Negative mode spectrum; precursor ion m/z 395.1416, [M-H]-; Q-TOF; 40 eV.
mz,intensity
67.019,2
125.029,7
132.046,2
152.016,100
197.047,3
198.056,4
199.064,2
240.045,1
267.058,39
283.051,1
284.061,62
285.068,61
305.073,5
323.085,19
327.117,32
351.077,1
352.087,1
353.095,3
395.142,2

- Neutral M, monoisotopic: 396.1485
- The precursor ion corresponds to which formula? C22H20FN2O4-
- what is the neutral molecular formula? C22H21FN2O4
- Structural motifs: amide, benzene ring, furan, aryl fluoride
- Predicted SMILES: CCCOc1cc(F)ccc1NC(=O)c1ccc(C)c(NC(=O)c2ccco2)c1
